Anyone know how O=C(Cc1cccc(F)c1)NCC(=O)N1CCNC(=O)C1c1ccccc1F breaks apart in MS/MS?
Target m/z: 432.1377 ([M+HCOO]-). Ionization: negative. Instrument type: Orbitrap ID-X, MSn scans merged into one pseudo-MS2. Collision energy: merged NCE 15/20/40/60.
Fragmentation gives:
strong, > 30 %: 41.9983 / 44.9978 / 148.0568 / 192.0463 / 343.1259 / 386.1320
medium, 5–30 %: 82.0298 / 95.0303 / 109.0459 / 121.0460 / 134.0413 / 135.0251 / 146.0413 / 164.0517 / 213.0671 / 233.0727
